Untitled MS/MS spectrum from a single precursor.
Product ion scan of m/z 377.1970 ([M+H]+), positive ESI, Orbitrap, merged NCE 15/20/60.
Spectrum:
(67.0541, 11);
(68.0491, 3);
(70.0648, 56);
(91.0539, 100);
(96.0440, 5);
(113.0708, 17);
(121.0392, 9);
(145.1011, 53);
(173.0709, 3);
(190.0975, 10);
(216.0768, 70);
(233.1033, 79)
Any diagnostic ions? 91.0539 = benzyl/tropylium; 70.0648 = pyrrolinium (proline/pyrrolidine immonium)
Candidate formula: C22H24N4O2
Functional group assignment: nitrile; urea; benzene ring; pyridine; pyrrolidine
Annotation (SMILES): N#Cc1ccc(OC2CCN(C(=O)NC(c3ccccc3)C3CCC3)C2)nc1
